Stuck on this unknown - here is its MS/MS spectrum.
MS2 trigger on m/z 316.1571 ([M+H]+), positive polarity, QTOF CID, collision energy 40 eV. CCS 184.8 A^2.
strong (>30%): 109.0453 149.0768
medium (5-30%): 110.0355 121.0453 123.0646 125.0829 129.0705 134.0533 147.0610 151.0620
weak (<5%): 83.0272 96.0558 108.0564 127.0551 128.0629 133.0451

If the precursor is [M+H]+, then M = 316.1571 - 1.0073 = 315.1498 Da.
Formula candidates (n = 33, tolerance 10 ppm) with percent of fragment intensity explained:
C16H18FN5O +0.9 ppm, 96%
C13H19F2N5O2 -2.7 ppm, 95%
C13H22FN5OS -9.8 ppm, 98%
Candidates C16H18FN5O and C13H22FN5OS explain the spectrum equally; C16H18FN5O is correct (+0.9 ppm, RDBE 10).
Subformula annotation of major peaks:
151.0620 C6H7N4O+, loss of C10H12FN
149.0768 C10H10F+, loss of C6H9N5O
147.0610 C10H8F+, loss of C6H11N5O
134.0533 C9H7F+, loss of C7H12N5O
133.0451 C9H6F+, loss of C7H13N5O
121.0453 C8H6F+, loss of C8H13N5O
109.0453 C7H6F+, loss of C9H13N5O; fluorobenzyl
Assign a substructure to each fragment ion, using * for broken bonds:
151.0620 *C(=O)N1CCn2ncnc2C1
149.0768 *C1CC(c2ccc(F)cc2)C1
147.0610 *C1CC(c2ccc(F)cc2)C1
134.0533 *CC(C*)c1ccc(F)cc1
The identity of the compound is O=C(NC1CC(c2ccc(F)cc2)C1)N1CCn2ncnc2C1, formula C16H18FN5O.
